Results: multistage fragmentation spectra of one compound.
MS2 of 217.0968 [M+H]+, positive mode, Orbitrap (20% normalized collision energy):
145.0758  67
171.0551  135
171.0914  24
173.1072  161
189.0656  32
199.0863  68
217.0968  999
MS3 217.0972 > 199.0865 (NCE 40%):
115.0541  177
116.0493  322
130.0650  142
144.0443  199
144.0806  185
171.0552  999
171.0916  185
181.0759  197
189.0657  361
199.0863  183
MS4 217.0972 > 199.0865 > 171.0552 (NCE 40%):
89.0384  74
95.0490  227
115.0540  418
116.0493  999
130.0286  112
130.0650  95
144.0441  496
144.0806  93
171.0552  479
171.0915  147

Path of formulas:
C12H13N2O2+ -(H2O)-> C12H11N2O+ -(C2H4)-> C10H7N2O+
Formula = C12H12N2O2
Smiles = CCn1ncc(C(=O)O)c1-c1ccccc1
